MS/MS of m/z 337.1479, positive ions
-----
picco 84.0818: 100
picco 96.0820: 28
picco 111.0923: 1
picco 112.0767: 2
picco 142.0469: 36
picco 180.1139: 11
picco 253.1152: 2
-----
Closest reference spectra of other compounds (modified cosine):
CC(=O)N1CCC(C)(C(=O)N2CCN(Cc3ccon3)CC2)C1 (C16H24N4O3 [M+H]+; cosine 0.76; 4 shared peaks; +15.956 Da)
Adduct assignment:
[M+H]+
What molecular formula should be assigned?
C16H18F2N4O2
Major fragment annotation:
142.0469 C7H6F2N+, 96.0820 C6H10N+, 84.0818 C5H10N+
In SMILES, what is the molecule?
Cc1noc(CN2CCCCC2C(=O)Nc2cc(F)cc(F)c2)n1
Which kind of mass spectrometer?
Bruker timsTOF Pro 2
Energy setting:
40 eV
Collision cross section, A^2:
181.7
